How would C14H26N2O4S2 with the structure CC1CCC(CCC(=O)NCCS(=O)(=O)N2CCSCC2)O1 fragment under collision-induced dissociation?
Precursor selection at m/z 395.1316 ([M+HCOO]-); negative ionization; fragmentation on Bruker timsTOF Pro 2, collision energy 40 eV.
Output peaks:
big peaks (over 30%): 166.000 [C4H8NO2S2-] / 289.122 [C12H21N2O4S-]
mid-size peaks (5 to 30%): 105.997 [C2H4NO2S-] / 120.012 [C3H6NO2S-] / 149.040 / 182.119 [C10H16NO2-] / 248.097 [C10H18NO4S-]
small peaks (up to 5%): 132.013 [C4H6NO2S-]
